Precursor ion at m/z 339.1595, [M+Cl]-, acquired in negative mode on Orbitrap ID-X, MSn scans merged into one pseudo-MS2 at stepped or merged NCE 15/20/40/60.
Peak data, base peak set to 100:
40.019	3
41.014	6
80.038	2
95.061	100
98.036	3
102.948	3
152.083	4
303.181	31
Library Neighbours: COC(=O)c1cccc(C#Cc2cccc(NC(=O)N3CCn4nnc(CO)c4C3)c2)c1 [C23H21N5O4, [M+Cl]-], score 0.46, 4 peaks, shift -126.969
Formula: C16H24N4O2
Fragments: 303.181 C16H23N4O2-, 152.083 C7H10N3O-, 95.061 C5H7N2-
Smiles: O=c1cc(CC)nc(N)n1CC(=O)NCCC1=CCCCC1
